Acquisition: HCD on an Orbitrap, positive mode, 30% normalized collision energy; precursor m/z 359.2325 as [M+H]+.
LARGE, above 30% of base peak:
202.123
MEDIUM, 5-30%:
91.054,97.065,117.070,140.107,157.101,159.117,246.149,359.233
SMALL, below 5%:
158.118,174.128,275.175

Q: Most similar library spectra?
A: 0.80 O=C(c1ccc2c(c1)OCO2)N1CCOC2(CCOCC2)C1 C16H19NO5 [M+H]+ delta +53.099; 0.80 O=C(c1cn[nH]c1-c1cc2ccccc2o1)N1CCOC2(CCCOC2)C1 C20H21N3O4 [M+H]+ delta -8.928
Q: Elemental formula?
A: C21H30N2O3
Q: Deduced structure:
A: C1CC(Cc2ccccc2)CCN1C(=O)N1CCOC2(CCCOC2)C1
